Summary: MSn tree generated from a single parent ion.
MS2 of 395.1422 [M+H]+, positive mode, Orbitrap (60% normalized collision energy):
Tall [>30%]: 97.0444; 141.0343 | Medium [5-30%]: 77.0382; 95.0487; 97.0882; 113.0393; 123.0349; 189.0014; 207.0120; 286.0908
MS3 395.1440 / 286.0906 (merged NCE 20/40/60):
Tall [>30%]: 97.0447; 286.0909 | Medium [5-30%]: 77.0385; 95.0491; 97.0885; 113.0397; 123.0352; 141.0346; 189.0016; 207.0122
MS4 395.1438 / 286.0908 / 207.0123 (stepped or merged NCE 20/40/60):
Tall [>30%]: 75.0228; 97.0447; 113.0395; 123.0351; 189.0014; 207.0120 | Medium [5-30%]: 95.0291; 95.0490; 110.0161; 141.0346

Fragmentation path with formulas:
C19H24FN2O4S+, minus C6H7NO gives C13H17FNO3S+, minus C3H10FN gives C10H7O3S+
FORMULA: C19H23FN2O4S
SMILES: COc1ccc(F)cc1S(=O)(=O)N1CCC(COc2ncccc2C)CC1
